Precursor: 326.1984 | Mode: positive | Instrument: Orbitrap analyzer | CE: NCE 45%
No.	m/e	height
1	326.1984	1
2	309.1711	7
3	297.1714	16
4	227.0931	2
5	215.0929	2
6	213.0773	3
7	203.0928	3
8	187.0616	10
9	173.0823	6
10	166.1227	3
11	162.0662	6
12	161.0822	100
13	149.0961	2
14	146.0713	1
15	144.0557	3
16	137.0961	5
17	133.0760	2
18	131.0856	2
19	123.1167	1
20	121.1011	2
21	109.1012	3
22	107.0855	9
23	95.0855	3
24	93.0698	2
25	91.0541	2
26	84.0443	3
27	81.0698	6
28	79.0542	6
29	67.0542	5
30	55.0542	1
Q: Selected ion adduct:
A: [M+H]+
Q: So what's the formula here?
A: C18H23N5O
Q: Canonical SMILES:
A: C12CCCCC1NCC2CC(=O)Nc1cncc(-c2ccn[nH]2)c1
